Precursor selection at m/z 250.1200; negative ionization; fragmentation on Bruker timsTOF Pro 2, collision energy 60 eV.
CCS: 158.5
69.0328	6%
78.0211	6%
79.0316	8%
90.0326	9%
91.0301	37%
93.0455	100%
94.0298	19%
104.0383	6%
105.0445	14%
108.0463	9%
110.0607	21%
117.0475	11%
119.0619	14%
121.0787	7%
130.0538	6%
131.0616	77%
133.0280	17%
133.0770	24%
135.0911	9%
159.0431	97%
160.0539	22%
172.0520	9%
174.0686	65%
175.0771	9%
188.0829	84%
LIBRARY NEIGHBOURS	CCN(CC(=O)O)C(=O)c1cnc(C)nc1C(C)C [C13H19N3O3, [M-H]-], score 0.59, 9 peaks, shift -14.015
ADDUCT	[M-H]-
FORMULA	C12H17N3O3
PRECURSOR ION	C12H16N3O3-
FRAGMENTS	188.0829 C10H10N3O-, 174.0686 C9H8N3O-, 160.0539 C8H6N3O-, 133.0770 C8H9N2-, 131.0616 C8H7N2-, 119.0619 C7H7N2-, 94.0298 C5H4NO-, 91.0301 C5H3N2-
SMILES	CC(C)c1ncncc1C(=O)N(C)C(C)C(=O)O
